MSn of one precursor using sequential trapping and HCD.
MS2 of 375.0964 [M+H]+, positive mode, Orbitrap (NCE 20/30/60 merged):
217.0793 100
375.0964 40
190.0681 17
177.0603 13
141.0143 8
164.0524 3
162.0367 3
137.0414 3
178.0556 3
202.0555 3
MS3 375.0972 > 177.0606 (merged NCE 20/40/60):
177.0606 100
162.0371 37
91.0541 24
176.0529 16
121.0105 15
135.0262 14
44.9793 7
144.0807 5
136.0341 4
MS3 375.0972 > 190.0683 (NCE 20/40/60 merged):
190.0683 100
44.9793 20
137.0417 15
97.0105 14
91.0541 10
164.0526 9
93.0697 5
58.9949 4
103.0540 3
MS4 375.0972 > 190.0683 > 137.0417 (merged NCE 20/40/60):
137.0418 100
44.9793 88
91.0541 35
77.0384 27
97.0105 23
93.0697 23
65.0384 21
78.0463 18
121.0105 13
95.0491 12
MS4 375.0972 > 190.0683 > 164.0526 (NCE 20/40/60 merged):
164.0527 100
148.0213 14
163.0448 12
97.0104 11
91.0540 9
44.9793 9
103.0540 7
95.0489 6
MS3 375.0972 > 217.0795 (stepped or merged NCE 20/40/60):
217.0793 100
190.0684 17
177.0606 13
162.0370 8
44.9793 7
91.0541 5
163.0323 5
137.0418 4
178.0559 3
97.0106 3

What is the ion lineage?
C19H17F2N2O2S+ -(C8H5F2NO2)-> C11H12NS+ -(C3H3N)-> C8H9S+
C19H17F2N2O2S+ -(C8H5F2NO2)-> C11H12NS+ -(C2H2)-> C9H10NS+
C19H17F2N2O2S+ -(C7H4F2O2)-> C12H13N2S+
- So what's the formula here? C19H16F2N2O2S
- Candidate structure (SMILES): Cc1ccc(C)c2sc(N3CC(OC(=O)c4c(F)cccc4F)C3)nc12
